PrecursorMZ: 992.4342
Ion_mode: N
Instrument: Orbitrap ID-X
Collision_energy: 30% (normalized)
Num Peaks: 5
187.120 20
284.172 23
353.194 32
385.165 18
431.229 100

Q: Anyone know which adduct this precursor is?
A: [M-H]-
Q: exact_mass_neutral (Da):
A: 993.4412
Q: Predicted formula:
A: C43H67N11O12S2
Q: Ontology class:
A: Amino acids, peptides, and analogues
Q: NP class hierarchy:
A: Amino acids and Peptides / Oligopeptides
Q: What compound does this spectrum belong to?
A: Atosiban
Q: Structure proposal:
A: CCOc1ccc(CC2NC(=O)CCSSCC(C(=O)N3CCCC3C(=O)NC(CCCN)C(=O)NCC(N)=O)NC(=O)C(CC(N)=O)NC(=O)C(C(C)O)NC(=O)C(C(C)CC)NC2=O)cc1
Q: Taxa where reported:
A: Taiwanofungus camphoratus
